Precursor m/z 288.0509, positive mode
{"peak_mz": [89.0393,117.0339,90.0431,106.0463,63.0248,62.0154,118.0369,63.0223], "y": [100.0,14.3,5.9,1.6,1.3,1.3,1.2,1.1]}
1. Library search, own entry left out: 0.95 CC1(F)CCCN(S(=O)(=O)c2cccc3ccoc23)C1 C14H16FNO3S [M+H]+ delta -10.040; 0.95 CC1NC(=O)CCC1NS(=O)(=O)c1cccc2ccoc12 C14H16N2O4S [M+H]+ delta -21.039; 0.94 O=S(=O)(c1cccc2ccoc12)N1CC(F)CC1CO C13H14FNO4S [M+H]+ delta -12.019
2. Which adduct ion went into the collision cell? [M+H]+
3. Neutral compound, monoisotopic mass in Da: 287.0428
4. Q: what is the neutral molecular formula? C12H11F2NO3S
5. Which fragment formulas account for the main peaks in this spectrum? 117.0339 C8H5O+
6. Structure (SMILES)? O=S(=O)(c1cccc2ccoc12)N1CC(F)C(F)C1
7. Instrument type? Bruker timsTOF Pro 2
8. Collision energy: 60 eV
9. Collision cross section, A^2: 153.5
